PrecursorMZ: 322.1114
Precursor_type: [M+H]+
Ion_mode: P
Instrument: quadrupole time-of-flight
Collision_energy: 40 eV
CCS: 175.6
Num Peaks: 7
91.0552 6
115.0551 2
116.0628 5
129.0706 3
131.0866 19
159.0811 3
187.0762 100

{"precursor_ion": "C16H20NO4S+", "fragments": "187.0762 C12H11O2+, 131.0866 C10H11+, 116.0628 C9H8+", "formula": "C16H19NO4S", "rdbe": "8", "smiles": "Cc1ccc(C)c2c(C)c(C(=O)N3CC(S(C)(=O)=O)C3)oc12", "name": "3-methanesulfonyl-1-(3,4,7-trimethyl-1-benzofuran-2-carbonyl)azetidine"}
